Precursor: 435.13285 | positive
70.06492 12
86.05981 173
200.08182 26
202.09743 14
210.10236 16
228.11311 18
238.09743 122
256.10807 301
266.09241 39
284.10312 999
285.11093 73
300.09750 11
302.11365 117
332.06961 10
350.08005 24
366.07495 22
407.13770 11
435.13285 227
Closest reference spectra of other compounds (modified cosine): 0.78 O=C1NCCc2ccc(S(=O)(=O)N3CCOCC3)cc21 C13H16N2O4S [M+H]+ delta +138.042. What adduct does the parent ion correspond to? [M+H]+. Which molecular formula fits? C19H22N4O6S. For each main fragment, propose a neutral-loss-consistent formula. 284.10312 C15H14N3O3+; 256.10807 C14H14N3O2+; 86.05981 C4H8NO+. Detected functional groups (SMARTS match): lactam, methoxy, sulfonamide, benzene ring, morpholine, pyrazole. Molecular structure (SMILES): O=S(=O)(c1cc(-c2c(C)nn3c2NC(=O)CCC3=O)ccc1OC)N1CCOCC1. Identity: 3-[4-METHOXY-3-(MORPHOLINE-4-SULFONYL)PHENYL]-2-METHYL-4H,5H,6H,7H,8H-PYRAZOLO[1,5-A][1,3]DIAZEPINE-5,8-DIONE. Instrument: Orbitrap ID-X. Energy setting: NCE 30.
